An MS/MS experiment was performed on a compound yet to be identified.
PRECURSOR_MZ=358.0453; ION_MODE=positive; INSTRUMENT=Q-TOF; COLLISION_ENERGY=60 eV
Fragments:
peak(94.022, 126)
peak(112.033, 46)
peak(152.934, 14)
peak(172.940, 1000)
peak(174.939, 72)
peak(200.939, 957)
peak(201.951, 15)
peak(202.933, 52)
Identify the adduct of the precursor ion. [M+H]+
MONOISOTOPIC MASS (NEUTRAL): 357.0376
Report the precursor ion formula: C15H18BrFNO3+
Assign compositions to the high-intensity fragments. 172.940 C6H3BrF+, 94.022 C6H3F+
The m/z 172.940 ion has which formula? C6H3BrF+
Assign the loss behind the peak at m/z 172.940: C9H15NO3
Which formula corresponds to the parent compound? C15H17BrFNO3
How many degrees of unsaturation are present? 7
What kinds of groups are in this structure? carboxylic acid; amide; benzene ring; piperidine; aryl fluoride; aryl bromide
Any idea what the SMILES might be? O=C(O)CCC1CCCN(C(=O)c2cc(F)ccc2Br)C1
